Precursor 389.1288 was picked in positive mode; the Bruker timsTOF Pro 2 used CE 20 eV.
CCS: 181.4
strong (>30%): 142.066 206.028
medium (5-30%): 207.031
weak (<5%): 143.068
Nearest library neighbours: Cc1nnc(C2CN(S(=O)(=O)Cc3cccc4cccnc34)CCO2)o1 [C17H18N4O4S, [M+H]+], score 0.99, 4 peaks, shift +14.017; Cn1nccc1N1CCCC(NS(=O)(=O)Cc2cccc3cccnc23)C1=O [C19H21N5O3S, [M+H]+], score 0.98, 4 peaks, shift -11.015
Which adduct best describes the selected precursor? [M+H]+
Formula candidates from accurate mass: C19H21F4O2P (0.0 ppm), C18H20N4O4S (+2.6 ppm), C14H28O8S2 (-2.7 ppm), C12H25ClN4O6S (+8.2 ppm), C16H25F4O2PS (-8.7 ppm); 151 CHNOPSFCl formulas within 10 ppm
Best-fit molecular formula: C18H20N4O4S
Which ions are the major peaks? 206.028 C10H8NO2S+; 142.066 C10H8N+
Structure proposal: C1CC(c2nc(C)no2)OC1CNS(=O)(=O)Cc1cccc2cccnc12
